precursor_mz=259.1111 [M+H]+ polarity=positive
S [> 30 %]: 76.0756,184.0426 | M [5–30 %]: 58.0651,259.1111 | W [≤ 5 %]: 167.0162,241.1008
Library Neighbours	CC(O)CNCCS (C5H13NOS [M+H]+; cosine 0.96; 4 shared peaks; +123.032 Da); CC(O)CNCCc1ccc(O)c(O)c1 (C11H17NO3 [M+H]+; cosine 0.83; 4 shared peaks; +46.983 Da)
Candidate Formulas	C11H18N2O3S (0.0 ppm), C9H20F2N2S2 (+0.9 ppm), C9H12F2N6O (-0.9 ppm), C10H20ClFO4 (+1.6 ppm); 13 CHNOPSFCl formulas within 5 ppm
Formula	C11H18N2O3S
Smiles	CC(O)CNC(C)c1cccc(S(N)(=O)=O)c1
Name	3-[1-(2-hydroxypropylamino)ethyl]benzenesulfonamide
Instrument	Orbitrap ID-X
Collision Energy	NCE 20
